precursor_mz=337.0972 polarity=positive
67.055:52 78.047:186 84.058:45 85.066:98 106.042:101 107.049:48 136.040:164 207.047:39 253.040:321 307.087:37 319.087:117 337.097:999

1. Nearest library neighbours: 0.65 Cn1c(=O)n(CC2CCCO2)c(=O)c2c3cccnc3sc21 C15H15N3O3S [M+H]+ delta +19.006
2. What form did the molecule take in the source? [M+H]+
3. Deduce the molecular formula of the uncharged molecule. C14H16N4O4S
4. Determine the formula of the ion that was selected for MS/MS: C14H17N4O4S+
5. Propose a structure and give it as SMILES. O=c1[nH]nc(SCc2ccc([N+](=O)[O-])cc2)n1CC1CCCO1
6. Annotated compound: 3-{[(4-nitrophenyl)methyl]sulfanyl}-4-[(oxolan-2-yl)methyl]-4,5-dihydro-1H-1,2,4-triazol-5-one
7. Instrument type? Bruker timsTOF Pro 2
8. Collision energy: 20/40/60 eV combined
9. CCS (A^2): 173.5
